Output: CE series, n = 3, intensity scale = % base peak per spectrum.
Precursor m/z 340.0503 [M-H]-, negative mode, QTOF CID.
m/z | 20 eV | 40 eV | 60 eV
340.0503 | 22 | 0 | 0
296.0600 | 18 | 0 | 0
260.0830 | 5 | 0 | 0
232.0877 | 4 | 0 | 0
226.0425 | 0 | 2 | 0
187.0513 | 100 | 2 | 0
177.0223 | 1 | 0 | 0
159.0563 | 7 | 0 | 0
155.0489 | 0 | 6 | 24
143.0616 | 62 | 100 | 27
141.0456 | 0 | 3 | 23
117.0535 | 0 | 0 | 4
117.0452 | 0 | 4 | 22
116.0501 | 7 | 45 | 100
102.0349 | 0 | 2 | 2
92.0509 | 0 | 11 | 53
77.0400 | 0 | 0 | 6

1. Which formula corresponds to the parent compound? C17H12ClN3O3
2. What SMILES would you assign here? O=C(O)c1cc(C(=O)Nc2ccccc2Cl)n(-c2ccccc2)n1
3. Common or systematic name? 5-[(2-chlorophenyl)carbamoyl]-1-phenyl-1H-pyrazole-3-carboxylic acid
